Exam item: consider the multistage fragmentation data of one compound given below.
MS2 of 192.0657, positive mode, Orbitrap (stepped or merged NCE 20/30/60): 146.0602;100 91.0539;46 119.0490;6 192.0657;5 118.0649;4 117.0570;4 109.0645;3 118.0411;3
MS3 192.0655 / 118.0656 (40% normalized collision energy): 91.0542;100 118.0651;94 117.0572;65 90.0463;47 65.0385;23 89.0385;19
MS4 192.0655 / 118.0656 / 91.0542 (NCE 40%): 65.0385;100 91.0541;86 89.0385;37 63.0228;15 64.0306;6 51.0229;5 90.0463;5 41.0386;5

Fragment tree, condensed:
C10H10NO3+, minus C2H2O3 gives C8H8N+, minus CHN gives C7H7+
Precursor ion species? [M+H]+
Predicted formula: C10H9NO3
In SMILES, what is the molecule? O=C(O)CN1Cc2ccccc2C1=O
